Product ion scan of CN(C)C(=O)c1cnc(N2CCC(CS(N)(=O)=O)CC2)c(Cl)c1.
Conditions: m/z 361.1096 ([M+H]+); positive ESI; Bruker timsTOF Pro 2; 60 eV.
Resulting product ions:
peak_mz, INTENSITY [%]
72.046, 27
79.055, 15
96.082, 30
97.090, 13
111.996, 48
127.006, 12
139.991, 27
140.014, 29
155.001, 30
167.002, 35
167.038, 13
169.017, 97
183.033, 57
207.033, 13
208.077, 100
212.060, 75
224.059, 12
226.075, 24
238.075, 13
316.053, 14
